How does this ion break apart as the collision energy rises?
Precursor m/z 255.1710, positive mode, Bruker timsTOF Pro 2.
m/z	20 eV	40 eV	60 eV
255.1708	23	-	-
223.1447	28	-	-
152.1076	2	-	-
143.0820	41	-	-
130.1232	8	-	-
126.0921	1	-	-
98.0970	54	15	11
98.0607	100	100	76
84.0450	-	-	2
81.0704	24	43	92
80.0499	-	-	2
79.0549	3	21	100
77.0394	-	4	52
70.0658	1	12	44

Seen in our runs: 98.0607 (C5H8NO+) tops the low-energy scan, 79.0549 (C6H7+) tops the high-energy scan.
Question: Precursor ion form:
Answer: [M+H]+
Question: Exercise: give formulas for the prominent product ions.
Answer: 223.1447 C12H19N2O2+, 143.0820 C6H11N2O2+, 98.0970 C6H12N+, 98.0607 C5H8NO+, 81.0704 C6H9+, 79.0549 C6H7+, 77.0394 C6H5+, 70.0658 C4H8N+
Question: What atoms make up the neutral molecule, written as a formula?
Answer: C13H22N2O3
Question: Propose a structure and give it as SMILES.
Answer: COCC1(CNC(=O)C2CCCC(=O)N2)CCC1
